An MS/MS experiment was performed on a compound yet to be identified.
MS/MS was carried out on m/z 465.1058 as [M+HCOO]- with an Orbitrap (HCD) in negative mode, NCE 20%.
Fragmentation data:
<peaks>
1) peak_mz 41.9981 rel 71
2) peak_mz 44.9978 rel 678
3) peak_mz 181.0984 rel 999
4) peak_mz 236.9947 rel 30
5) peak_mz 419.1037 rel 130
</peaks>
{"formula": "C21H22ClFN2O2S", "smiles": "CC(=O)NC1CCC(NC(=O)c2c(F)cccc2Sc2ccc(Cl)cc2)CC1"}
